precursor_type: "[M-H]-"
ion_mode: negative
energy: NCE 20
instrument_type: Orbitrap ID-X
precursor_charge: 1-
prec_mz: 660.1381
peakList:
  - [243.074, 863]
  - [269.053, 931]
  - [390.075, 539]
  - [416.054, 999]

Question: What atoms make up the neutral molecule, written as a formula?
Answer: C32H23ClF3N7O4
Question: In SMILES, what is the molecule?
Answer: O=C(Nc1cccc(-c2nc(-c3ccc(NC(=O)c4cccnc4)cc3Cl)no2)c1)Nc1ccc(NC(=O)C2CC2)c(C(F)(F)F)c1
Question: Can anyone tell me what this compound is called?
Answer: EGFR-IN-8
